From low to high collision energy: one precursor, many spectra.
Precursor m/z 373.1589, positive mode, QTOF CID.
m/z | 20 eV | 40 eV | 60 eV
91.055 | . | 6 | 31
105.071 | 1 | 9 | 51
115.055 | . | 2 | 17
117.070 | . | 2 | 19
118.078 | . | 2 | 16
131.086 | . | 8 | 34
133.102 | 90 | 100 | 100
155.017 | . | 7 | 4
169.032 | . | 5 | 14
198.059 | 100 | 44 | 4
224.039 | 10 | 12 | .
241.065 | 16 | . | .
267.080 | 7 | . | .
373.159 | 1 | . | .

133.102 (C10H13+) becomes the base peak at high energy, while 198.059 (C9H12NO2S+) holds that role at low energy.
ADDUCT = [M+H]+
FRAGMENTS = 224.039 C10H10NO3S+; 198.059 C9H12NO2S+; 169.032 C8H9O2S+; 133.102 C10H13+; 131.086 C10H11+; 118.078 C9H10+; 117.070 C9H9+; 115.055 C9H7+
FORMULA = C20H24N2O3S
SMILES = O=S1(=O)CCN(C(=O)NC(C)c2cccc(C)c2C)Cc2ccccc21
